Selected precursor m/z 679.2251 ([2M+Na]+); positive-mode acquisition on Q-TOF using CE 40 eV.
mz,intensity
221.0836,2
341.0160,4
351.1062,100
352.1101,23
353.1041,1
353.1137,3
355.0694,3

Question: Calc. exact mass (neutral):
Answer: 328.1172
Question: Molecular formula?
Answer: C16H16N4O4
Question: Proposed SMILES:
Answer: COc1cccc(-c2noc(C(C)NC(=O)c3cc(C)no3)n2)c1
Question: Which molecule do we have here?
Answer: N-{1-[3-(3-methoxyphenyl)-1,2,4-oxadiazol-5-yl]ethyl}-3-methyl-1,2-oxazole-5-carboxamide
